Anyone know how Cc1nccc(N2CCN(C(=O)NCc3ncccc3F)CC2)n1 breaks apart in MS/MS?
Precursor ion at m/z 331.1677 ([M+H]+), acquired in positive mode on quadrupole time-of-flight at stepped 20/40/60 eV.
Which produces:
Minor: 70.0652 [C4H8N+]; 90.0340 [C6H4N+]; 121.0766; 122.0720
Moderate: 83.0294; 93.0450 [C5H5N2+]; 95.0607 [C5H7N2+]; 109.0762 [C6H9N2+]; 162.1033; 163.1001; 205.1090 [C10H13N4O+]
Major: 110.0404 [C6H5FN+]; 136.0876; 153.0466 [C7H6FN2O+]; 179.1299; 331.1683 [C16H20FN6O+]
CCS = 182.1
